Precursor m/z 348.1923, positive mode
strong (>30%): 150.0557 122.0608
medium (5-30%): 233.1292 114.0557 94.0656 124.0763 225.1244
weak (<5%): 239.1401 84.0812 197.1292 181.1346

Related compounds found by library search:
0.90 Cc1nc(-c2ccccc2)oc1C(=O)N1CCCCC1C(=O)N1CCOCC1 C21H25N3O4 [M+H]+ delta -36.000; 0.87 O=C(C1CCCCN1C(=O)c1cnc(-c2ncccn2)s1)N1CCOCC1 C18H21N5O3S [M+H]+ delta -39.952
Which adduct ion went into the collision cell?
[M+H]+
Candidate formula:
C18H25N3O4
Main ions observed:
233.1292 C13H17N2O2+; 150.0557 C8H8NO2+; 122.0608 C7H8NO+
Do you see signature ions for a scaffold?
84.0812 = tetrahydropyridinium (piperidine type)
What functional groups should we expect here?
amide, piperidine, morpholine
In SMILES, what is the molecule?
Cc1nc(C2CC2)oc1C(=O)N1CCCCC1C(=O)N1CCOCC1
MS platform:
Bruker timsTOF Pro 2
CE:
40 eV
Collision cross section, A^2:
189.7
